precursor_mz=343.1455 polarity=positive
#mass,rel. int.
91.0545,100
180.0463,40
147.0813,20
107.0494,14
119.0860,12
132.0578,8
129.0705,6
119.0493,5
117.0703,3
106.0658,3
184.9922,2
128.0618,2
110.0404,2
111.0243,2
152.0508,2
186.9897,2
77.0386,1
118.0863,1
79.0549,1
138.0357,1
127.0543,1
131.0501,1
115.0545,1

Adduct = [M+H]+
Neutral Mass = 342.1380
Candidate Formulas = C19H19FN2O3 (+0.7 ppm), C12H27N2O5PS (+1.2 ppm), C11H18N8O5 (-5.2 ppm), C16H29Cl2FS (+9.1 ppm), C16H23FN2O3S (-9.1 ppm); 65 CHNOPSFCl formulas within 10 ppm
Formula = C19H19FN2O3
Diagnostic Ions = 91.0545 = benzyl/tropylium
Rdbe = 11
Groups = amide, benzene ring, aryl fluoride
Smiles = C=CCOc1ccccc1CNC(=O)c1cc(NC(C)=O)ccc1F
Instrument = Bruker timsTOF Pro 2
Collision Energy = 40 eV
Ccs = 180.9
